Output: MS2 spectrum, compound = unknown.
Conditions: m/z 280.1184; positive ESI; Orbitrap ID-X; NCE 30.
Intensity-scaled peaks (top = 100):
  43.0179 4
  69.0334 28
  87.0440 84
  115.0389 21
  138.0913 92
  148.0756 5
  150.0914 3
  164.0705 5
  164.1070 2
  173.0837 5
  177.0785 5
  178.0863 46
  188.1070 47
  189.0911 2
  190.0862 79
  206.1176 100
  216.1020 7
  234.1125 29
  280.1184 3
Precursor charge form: [M+H]+. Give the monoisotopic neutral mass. 279.1107. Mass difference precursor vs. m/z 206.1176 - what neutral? C2H2O3. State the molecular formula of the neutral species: C14H17NO5. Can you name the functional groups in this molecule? carboxylic acid; amide; phenol; benzene ring. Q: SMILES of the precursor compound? Cc1ccc(NC(=O)C2CCC(C(=O)O)O2)c(C)c1O.
